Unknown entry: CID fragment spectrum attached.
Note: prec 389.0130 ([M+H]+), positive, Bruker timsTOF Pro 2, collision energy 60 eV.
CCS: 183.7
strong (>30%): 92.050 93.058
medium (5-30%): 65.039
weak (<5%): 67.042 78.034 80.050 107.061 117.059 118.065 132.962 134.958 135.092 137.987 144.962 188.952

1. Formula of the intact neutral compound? C15H14Cl2N2O4S
2. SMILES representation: CCN(Cc1ccccn1)S(=O)(=O)c1cc(C(=O)O)c(Cl)cc1Cl
3. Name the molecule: 2,4-dichloro-5-{ethyl[(pyridin-2-yl)methyl]sulfamoyl}benzoic acid
